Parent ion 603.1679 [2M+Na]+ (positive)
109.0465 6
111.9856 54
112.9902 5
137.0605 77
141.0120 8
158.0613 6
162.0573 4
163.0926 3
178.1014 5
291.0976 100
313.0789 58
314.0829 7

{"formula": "C15H15FN2OS", "smiles": "c1(CC2CCN(C(=O)c3cscn3)C2)ccc(F)cc1", "instrument": "Bruker timsTOF Pro 2", "collision_energy": "60 eV", "ccs": "244.0"}
